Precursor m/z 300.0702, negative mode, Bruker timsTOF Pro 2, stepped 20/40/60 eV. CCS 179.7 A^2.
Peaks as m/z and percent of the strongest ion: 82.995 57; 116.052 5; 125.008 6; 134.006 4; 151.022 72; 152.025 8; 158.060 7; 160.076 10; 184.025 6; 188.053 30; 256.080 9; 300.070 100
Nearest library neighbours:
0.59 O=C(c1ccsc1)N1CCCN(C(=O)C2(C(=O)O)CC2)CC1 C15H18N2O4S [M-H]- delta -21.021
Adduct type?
[M-H]-
Neutral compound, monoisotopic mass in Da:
301.0773
Formulas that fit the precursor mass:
C16H15NO3S (+0.7 ppm), C17H8FN5 (+3.7 ppm), C11H10F3N5O2 (-3.9 ppm), C12H11N7OS (+9.6 ppm); 45 CHNOPSFCl formulas within 10 ppm
What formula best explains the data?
C16H15NO3S
Elemental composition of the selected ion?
C16H14NO3S-
What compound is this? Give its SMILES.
O=C(O)C1CC1C(=O)N(Cc1ccsc1)c1ccccc1
Compound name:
2-{phenyl[(thiophen-3-yl)methyl]carbamoyl}cyclopropane-1-carboxylic acid
